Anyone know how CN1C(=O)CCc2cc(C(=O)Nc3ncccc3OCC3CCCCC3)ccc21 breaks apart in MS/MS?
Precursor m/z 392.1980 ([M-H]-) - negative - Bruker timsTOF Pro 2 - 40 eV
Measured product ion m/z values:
MZ=135.020 | int=1.000 | id=C6H3N2O2-
MZ=221.072 | int=0.025 | id=C14H9N2O-
MZ=278.093 | int=0.327 | id=C16H12N3O2-
MZ=295.096 | int=0.521 | id=C16H13N3O3-
MZ=296.094 | int=0.025
Collision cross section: 202.4
